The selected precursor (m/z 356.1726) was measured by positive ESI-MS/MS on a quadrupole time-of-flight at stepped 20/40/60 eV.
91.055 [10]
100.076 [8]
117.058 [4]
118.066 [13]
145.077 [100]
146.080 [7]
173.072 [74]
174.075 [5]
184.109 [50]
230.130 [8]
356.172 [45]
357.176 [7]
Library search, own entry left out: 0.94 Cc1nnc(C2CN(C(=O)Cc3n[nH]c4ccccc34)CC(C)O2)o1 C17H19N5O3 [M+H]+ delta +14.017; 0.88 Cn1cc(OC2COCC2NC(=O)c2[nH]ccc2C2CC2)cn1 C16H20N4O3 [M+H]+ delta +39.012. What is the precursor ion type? [M+H]+. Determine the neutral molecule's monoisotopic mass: 355.1644. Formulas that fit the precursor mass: C13H24F3N5OS (-0.1 ppm), C18H21N5O3 (+2.5 ppm), C18H29NO2S2 (+3.8 ppm); 45 CHNOPSFCl formulas within 10 ppm. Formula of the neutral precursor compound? C18H21N5O3. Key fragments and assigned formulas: 230.130 C13H16N3O+, 184.109 C8H14N3O2+, 173.072 C10H9N2O+, 145.077 C9H9N2+, 100.076 C5H10NO+. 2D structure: Cc1nnc(C2CN(C(=O)Cc3nn(C)c4ccccc34)CC(C)O2)o1.
